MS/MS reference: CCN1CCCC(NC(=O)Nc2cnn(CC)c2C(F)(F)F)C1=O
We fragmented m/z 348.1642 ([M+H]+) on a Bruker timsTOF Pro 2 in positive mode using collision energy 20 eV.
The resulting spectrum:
98.097 6 C6H12N+
143.119 100 C7H15N2O+
169.098 55 C8H13N2O2+
180.075 3 C6H9F3N3+
348.165 7 C14H21F3N5O2+
Collision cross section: 174.4
